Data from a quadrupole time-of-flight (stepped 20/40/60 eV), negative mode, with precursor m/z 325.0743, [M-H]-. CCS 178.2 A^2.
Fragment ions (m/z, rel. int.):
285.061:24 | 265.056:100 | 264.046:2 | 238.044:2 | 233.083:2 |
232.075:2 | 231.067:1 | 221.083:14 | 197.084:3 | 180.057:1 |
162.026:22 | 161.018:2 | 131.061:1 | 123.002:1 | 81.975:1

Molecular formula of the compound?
C14H13F3N4S
Putative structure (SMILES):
Cc1ccc2[nH]c(SCc3nccn3CC(F)(F)F)nc2c1
